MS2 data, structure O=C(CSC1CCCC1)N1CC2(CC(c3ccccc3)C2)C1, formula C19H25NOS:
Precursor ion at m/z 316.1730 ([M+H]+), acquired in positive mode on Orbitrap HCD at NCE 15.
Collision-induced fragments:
data <- data.frame(mz = c(91.054, 92.016, 104.016, 129.070, 157.101, 174.128, 248.111, 316.173),
  intensity = c(3, 3, 3, 6, 17, 6, 37, 100))
